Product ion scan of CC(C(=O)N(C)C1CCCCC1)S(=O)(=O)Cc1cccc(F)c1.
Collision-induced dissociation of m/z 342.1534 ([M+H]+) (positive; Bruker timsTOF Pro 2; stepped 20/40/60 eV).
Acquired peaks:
mz,intensity,formula
77.006,5,C2H5OS+
83.029,7,
109.046,100,C7H6F+
134.028,11,C4H8NO2S+
195.106,4,
196.113,10,
260.075,46,C11H15FNO3S+
342.154,4,C17H25FNO3S+
